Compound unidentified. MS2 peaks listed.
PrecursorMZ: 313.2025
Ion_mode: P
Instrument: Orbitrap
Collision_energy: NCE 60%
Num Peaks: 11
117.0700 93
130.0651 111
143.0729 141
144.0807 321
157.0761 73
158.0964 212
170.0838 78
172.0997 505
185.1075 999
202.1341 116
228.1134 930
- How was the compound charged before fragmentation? [M+H]+
- Formula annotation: C18H24N4O
- What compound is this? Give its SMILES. C1CCCC1NC(=O)NCCc1ccc(-c2ccnn2C)cc1
- Known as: 3-cyclopentyl-1-{2-[4-(1-methyl-1H-pyrazol-5-yl)phenyl]ethyl}urea
